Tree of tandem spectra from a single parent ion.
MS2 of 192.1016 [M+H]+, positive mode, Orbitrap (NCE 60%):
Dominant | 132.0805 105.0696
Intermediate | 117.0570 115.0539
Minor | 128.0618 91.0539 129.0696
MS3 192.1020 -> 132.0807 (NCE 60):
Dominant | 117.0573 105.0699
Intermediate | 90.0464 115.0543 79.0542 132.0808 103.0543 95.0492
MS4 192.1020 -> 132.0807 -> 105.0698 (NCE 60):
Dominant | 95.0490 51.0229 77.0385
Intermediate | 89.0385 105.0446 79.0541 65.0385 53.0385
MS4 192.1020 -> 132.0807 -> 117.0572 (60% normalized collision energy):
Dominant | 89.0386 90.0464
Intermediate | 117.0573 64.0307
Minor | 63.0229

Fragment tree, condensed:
C11H14NO2+ -(C2H4O2)-> C9H10N+ -(CHN)-> C8H9+
C11H14NO2+ -(C2H4O2)-> C9H10N+ -(CH3)-> C8H7N+
Question: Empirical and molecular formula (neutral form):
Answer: C11H13NO2
Question: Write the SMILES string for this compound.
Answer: O=C(O)CC1NCCc2ccccc21
